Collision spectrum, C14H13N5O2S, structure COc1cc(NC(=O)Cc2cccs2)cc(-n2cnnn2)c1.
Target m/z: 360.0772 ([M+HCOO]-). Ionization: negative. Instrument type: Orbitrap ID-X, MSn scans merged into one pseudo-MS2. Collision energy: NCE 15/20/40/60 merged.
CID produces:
97.0118 Th / 13 | 147.0436 Th / 100 |
162.0672 Th / 49 | 173.0228 Th / 27 |
174.0306 Th / 27 | 188.0464 Th / 33 |
271.0418 Th / 14 | 314.0717 Th / 83
